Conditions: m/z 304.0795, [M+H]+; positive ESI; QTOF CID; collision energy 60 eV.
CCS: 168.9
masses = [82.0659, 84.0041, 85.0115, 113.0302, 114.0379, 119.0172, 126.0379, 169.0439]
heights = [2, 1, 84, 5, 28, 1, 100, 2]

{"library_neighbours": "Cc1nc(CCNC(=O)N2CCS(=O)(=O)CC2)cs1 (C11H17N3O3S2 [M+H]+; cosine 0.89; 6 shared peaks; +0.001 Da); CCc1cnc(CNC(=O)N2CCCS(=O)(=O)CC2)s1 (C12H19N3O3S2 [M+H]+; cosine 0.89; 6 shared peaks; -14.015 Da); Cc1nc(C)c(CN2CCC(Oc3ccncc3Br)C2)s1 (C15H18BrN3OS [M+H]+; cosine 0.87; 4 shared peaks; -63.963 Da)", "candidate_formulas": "C8H18FN3O4S2 (-0.2 ppm), C9H22NO4PS2 (-1.9 ppm), C11H17N3O3S2 (+3.6 ppm); 50 CHNOPSFCl formulas within 10 ppm", "formula": "C11H17N3O3S2", "groups": "sulfone; urea; thiazole", "smiles": "C1(NC(=O)NCCc2csc(C)n2)CCS(=O)(=O)C1"}
